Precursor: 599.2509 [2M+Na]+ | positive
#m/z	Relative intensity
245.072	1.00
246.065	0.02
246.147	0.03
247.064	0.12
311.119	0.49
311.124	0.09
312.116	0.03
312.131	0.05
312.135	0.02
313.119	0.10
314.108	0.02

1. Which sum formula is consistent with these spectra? C16H20N2OS
2. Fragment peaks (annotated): 311.119 C16H20N2NaOS+; 245.072 C11H14N2NaOS+
3. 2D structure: Cc1cnc(C(NC(=O)C2CC3C=CC2C3)C2CC2)s1
4. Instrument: Bruker timsTOF Pro 2
5. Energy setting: 40 eV
